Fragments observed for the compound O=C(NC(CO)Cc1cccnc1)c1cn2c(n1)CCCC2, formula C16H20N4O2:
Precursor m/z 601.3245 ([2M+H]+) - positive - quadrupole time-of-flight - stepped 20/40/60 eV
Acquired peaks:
301.167:100.0,149.072:52.3,167.084:4.9,283.154:4.6,168.081:2.2
CCS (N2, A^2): 245.9
